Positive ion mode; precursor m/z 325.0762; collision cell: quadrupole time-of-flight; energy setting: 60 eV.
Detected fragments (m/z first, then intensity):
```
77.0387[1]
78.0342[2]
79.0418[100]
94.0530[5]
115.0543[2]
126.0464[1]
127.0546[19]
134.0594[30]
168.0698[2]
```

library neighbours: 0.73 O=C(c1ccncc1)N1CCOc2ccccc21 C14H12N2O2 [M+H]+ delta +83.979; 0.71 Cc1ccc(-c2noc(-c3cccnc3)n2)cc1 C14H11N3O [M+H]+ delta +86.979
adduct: [M+H]+
formula: C16H12N4O2S
smiles: O=S(=O)(Nc1nnc2ccccn12)c1cccc2ccccc12
name: N-{[1,2,4]triazolo[4,3-a]pyridin-3-yl}naphthalene-1-sulfonamide
